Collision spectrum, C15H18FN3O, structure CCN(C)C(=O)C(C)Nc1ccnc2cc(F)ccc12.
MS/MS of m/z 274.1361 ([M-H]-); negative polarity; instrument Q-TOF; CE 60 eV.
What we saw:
(115.029,0.03) (159.039,0.15) [C9H4FN2-] (160.054,0.10) (160.058,0.68) [C10H7FN-] (161.054,1.00) [C9H6FN2-] (172.046,0.09) [C10H5FN2-] (172.049,0.09) (185.050,0.26)
Ion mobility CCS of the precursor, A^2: 163.1
